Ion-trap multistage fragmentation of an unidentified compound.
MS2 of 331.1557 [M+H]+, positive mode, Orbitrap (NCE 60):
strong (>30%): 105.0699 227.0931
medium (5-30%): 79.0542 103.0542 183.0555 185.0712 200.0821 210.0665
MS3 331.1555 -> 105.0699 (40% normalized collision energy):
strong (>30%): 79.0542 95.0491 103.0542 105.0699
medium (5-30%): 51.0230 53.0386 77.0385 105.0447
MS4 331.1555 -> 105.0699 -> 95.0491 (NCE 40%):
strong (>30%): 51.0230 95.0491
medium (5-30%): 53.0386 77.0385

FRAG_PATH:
C20H19N4O+ -(C12H10N4O)-> C8H9+
{"formula": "C20H18N4O", "smiles": "CC(Nc1ncnc2[nH]c(-c3ccc(O)cc3)cc12)c1ccccc1"}
